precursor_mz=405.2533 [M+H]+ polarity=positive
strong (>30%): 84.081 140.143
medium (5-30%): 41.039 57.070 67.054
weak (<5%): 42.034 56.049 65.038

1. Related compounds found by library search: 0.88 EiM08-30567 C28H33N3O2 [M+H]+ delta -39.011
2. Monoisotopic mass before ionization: 404.2464
3. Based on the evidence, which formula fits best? C26H32N2O2
4. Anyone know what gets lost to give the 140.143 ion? C17H15NO2
5. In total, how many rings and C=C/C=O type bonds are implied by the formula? 12
6. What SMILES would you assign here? N(CCc1ccccc1)C(=O)C1c2ccccc2C(=O)N(CC(C)C)C12CCCC2
7. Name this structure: EiM08-30860
8. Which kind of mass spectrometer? Orbitrap ID-X, MSn scans merged into one pseudo-MS2
9. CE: merged NCE 15/20/40/60
